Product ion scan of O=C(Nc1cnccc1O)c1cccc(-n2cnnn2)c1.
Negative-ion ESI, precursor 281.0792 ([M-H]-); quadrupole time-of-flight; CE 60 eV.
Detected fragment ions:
pk 108.033 17; pk 109.041 20; pk 115.030 36; pk 116.038 7; pk 117.046 9; pk 119.026 12; pk 135.021 9; pk 142.042 100.
